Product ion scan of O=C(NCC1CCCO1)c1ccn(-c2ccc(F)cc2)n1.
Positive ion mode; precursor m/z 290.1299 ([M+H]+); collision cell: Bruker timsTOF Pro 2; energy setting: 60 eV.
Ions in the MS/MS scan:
134.0405; 100%
160.0436; 50%
189.0467; 42%
107.0298; 36%
95.0299; 19%
141.0453; 19%
114.0343; 15%
133.0329; 6%
CCS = 166.9
